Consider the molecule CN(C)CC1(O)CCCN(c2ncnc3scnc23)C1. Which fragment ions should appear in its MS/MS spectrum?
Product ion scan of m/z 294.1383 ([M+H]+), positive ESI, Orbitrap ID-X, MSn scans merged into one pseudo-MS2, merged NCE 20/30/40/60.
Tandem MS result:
```
[231.0700,100] [C11H11N4S+]
[294.1386,67] [C13H20N5OS+]
[58.0650,65] [C3H8N+]
[153.0228,17] [C5H5N4S+]
[95.0491,16] [C6H7O+]
[79.0542,16] [C6H7+]
[135.9964,8] [C5H2N3S+]
[77.0385,7]
```
